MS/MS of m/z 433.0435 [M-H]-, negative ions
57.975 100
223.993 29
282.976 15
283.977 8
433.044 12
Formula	C18H15FN4O4S2
Smiles	COc1ccc(CN(c2ncns2)S(=O)(=O)c2ccc(F)c(C#N)c2)c(OC)c1
Instrument	Orbitrap ID-X
Collision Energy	NCE 15
